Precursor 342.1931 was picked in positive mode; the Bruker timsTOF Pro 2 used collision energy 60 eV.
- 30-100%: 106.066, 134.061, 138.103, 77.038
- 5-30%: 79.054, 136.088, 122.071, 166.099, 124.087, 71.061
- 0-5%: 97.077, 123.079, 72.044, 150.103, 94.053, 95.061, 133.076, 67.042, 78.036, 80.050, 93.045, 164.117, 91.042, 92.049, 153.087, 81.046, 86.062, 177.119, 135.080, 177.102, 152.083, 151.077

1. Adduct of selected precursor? [M+H]+
2. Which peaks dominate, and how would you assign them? 138.103 C7H12N3+, 134.061 C8H8NO+, 106.066 C7H8N+
3. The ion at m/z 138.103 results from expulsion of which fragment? C11H12N2O2
4. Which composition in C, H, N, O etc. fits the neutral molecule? C18H23N5O2
5. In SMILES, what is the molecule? Cc1ccc(CC(=O)N2CCOC(c3ccnc(N(C)C)n3)C2)cn1
6. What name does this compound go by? 1-{2-[2-(dimethylamino)pyrimidin-4-yl]morpholin-4-yl}-2-(6-methylpyridin-3-yl)ethan-1-one
